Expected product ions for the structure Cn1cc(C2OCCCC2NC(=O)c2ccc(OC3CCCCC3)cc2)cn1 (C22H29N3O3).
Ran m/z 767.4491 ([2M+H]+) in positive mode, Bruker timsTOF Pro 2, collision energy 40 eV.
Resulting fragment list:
121.0283, 0.03 C7H5O2+; 164.1184, 0.03 C9H14N3+; 165.1031, 1.00 C9H13N2O+; 203.1080, 0.16 C13H15O2+; 220.1340, 0.09 C13H18NO2+; 302.1738, 0.05 C18H24NO3+; 384.2285, 0.88 C22H30N3O3+
